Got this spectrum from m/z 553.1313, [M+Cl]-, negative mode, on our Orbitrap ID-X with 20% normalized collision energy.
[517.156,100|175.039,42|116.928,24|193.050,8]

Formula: C22H30O14
Precursor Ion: C22H30ClO14-
Fragments: 517.156 C22H29O14-; 193.050 C10H9O4-; 175.039 C10H7O3-
Np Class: Shikimates and Phenylpropanoids; Phenylpropanoids (C6-C3)
Name: Sibiricose A5
Smiles: O1C(CO)C(O)C(OC(=O)C=Cc2ccc(O)c(OC)c2)C1(CO)OC1OC(CO)C(O)C(O)C1O
Reported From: Polygala tenuifolia, Polygala sibirica, Polygala arillata
